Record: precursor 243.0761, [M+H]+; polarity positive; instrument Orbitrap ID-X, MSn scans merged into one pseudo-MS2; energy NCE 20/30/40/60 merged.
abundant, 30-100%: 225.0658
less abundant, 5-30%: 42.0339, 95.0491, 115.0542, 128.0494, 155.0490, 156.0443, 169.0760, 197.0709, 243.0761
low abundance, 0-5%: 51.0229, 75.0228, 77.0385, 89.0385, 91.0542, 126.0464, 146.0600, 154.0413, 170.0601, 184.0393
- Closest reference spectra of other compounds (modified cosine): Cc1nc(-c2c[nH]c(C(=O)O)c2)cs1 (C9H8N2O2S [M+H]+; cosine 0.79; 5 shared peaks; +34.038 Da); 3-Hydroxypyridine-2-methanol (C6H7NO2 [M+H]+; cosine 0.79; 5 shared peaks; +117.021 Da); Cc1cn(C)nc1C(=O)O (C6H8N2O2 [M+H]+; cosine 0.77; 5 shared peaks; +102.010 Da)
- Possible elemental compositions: C10H14ClF3O (+1.2 ppm), C13H10N2O3 (-1.3 ppm), C8H11ClN6O (+2.2 ppm); 10 CHNOPSFCl formulas within 5 ppm
- Proposed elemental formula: C13H10N2O3
- What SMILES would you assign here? Cn1cc(C(=O)O)c(-c2coc3ccccc23)n1
